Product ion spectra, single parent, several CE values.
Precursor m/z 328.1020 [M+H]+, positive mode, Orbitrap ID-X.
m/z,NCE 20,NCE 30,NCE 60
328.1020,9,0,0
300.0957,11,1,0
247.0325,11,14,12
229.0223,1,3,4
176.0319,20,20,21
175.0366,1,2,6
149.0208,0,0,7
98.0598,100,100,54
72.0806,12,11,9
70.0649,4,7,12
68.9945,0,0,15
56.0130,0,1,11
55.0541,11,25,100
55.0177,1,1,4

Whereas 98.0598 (C5H8NO+) is the most intense fragment under gentle conditions, 55.0541 (C4H7+) prevails under harsh ones.
Fragments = 98.0598 C5H8NO+, 72.0806 C4H10N+, 70.0649 C4H8N+, 68.9945 CF3+, 56.0130 C2H2NO+, 55.0541 C4H7+
Formula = C13H12F3N5O2
Smiles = O=C(c1nnn(-c2ccc(OC(F)(F)F)cc2)n1)N1CCCC1
